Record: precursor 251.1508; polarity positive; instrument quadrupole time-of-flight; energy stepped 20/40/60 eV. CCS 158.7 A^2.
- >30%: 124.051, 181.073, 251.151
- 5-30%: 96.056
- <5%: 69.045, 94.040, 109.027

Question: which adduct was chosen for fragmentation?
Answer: [M+H]+
Question: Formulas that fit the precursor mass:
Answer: C12H18N4O2 (+2.2 ppm), C10H23N2O3P (-4.4 ppm), C11H22O6 (+7.5 ppm); 7 CHNOPSFCl formulas within 10 ppm
Question: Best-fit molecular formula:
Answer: C12H18N4O2
Question: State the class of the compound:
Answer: Organoheterocyclic compounds / Imidazopyrimidines
Question: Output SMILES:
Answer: CC(C)CCn1cnc2c1c(=O)n(C)c(=O)n2C
Question: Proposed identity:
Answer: Theophylline, 7-isopentyl-
